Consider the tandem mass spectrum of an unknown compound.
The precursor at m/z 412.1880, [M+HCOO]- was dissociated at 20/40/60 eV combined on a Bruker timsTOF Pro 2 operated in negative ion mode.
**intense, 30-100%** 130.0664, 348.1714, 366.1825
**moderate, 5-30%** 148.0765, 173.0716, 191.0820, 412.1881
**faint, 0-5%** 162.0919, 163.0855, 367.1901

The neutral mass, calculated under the [M+HCOO]- assumption, is 412.1880 - 44.9982 = 367.1898 Da.
Within 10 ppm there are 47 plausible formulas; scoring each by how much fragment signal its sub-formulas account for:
C21H25N3O3 +0.6 ppm, 100%
C19H27F2N3S +1.1 ppm, 100%
C19H22FN7 -6.2 ppm, 100%
C17H21N9O +7.9 ppm, 100%
Tie-break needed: C21H25N3O3 = C19H22FN7 on fragment coverage. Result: C21H25N3O3 (+0.6 ppm, RDBE 11).
The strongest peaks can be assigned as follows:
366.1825 C21H24N3O3-, loss of formic acid from the adduct (CH2O2)
348.1714 C21H22N3O2-, loss of CH4O3
191.0820 C10H11N2O2-, loss of C12H15NO3
173.0716 C10H9N2O-, loss of C12H17NO4
148.0765 C9H10NO-, loss of C13H16N2O4
130.0664 C9H8N-, loss of C13H18N2O5
Parts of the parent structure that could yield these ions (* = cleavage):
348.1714 *C1Cc2ccccc2C1NC(=O)NCCc1cccc(C(=O)N(C)C)c1
191.0820 *NC(=O)NC1c2ccccc2CC1O
173.0716 *NC(=O)NC1c2ccccc2CC1*
130.0664 *NC1c2ccccc2CC1*
Conclusion: 3-[2-({[(1S,2R)-2-hydroxy-2,3-dihydro-1H-inden-1-yl]carbamoyl}amino)ethyl]-N,N-dimethylbenzamide, C21H25N3O3, c1(C(=O)N(C)C)cccc(CCNC(=O)NC2c3ccccc3CC2O)c1.
